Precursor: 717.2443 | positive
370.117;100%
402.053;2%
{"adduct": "[2M+Na]+", "neutral_mass": "347.1270", "formula": "C20H17N3O3", "fragments": "370.117 C20H17N3NaO3+", "instrument": "Bruker timsTOF Pro 2", "collision_energy": "20/40/60 eV combined", "ccs": "261.2"}
